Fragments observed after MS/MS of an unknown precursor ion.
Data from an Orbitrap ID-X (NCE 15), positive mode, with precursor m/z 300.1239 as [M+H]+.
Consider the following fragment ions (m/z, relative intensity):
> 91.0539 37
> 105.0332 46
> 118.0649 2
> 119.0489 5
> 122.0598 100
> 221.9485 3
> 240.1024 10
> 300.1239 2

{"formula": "C17H17NO4", "class": "Benzenoids > Benzene and substituted derivatives > Benzoic acids and derivatives", "smiles": "COC(=O)C(O)C(NC(=O)c1ccccc1)c1ccccc1"}
